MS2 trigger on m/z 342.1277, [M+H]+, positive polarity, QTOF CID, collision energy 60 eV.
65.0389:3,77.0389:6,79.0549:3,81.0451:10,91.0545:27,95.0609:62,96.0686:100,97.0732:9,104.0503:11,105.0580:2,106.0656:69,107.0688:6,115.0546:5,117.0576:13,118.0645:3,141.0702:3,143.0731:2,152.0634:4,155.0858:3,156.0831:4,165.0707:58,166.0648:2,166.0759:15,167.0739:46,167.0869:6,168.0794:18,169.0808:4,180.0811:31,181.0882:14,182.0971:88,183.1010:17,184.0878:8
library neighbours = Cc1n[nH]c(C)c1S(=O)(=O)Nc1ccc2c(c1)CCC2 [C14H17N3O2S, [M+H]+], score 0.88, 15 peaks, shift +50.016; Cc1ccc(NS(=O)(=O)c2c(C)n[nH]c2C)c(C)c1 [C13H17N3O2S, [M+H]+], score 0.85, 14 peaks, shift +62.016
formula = C18H19N3O2S
fragments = 182.0971 C13H12N+, 106.0656 C7H8N+, 96.0686 C5H8N2+
diagnostic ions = 91.0545 = benzyl/tropylium; 77.0389 = phenyl
groups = aniline nitrogen, sulfonamide, benzene ring, pyrazole
smiles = Cc1n[nH]c(C)c1S(=O)(=O)Nc1ccccc1Cc1ccccc1
name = N-(2-benzylphenyl)-3,5-dimethyl-1H-pyrazole-4-sulfonamide
